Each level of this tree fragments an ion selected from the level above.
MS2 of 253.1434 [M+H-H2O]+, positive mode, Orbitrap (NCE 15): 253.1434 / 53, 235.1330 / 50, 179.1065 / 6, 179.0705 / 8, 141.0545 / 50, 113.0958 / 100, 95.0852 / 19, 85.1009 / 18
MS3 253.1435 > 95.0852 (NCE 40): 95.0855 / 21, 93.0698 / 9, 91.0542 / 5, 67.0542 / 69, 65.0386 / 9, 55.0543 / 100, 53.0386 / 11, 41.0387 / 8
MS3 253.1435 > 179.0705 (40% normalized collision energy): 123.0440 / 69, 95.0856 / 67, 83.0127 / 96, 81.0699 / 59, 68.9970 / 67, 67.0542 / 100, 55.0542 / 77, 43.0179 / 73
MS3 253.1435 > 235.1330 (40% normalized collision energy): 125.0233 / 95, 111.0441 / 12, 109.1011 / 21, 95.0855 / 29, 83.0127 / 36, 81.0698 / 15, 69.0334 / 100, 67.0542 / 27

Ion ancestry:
C14H21O4+ -(C7H10O4)-> C7H11+
C14H21O4+ -(C4H10O)-> C10H11O3+
C14H21O4+ -(H2O)-> C14H19O3+
What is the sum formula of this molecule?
C14H22O5
Identify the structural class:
Organoheterocyclic compounds > Pyrans > Pyranones and derivatives
Report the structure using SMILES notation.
Cc1c(O)cc(CC(O)C(C)C(O)C(C)C)oc1=O
